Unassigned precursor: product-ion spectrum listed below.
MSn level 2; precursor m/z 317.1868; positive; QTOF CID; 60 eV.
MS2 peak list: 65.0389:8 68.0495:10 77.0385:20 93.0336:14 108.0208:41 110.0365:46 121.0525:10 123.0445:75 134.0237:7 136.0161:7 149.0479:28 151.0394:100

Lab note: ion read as [M+H]+, so M = 317.1868 - 1.0073 = 316.1795 Da.
Only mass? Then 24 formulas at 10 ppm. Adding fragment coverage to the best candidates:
C11H24N8OS +0.5 ppm, 76%
C18H24N2O3 +2.6 ppm, 100%
C13H25ClN6O +5.3 ppm, 98%
C12H25N6O2P +5.9 ppm, 96%
In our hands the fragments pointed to C18H24N2O3: +2.6 ppm, RDBE 8.
Subformula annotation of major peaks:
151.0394 C8H7O3+, loss of C10H18N2
149.0479 C8H7NO2+, loss of C10H18NO
123.0445 C7H7O2+, loss of C11H18N2O
93.0336 C6H5O+, loss of C12H20N2O2
77.0385 C6H5+, loss of C12H20N2O3; phenyl
Substructures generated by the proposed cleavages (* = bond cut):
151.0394 *Oc1ccc(C(*)=O)cc1OC
123.0445 *Oc1ccc(*)cc1OC
This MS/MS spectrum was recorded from CC(CC#N)N(C)C(=O)c1ccc(OC2CCCC2)c(OC)c1, which has the formula C18H24N2O3.
